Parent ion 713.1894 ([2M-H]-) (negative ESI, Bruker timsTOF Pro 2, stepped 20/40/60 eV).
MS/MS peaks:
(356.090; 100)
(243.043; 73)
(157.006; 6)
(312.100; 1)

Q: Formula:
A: C16H20ClNO6
Q: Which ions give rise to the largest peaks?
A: 356.090 C16H19ClNO6-; 157.006 C7H6ClO2-
Q: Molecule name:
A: 4-(3-chloro-5-methoxy-4-propoxybenzoyl)morpholine-3-carboxylic acid
Q: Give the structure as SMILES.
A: CCCOc1c(Cl)cc(C(=O)N2CCOCC2C(=O)O)cc1OC
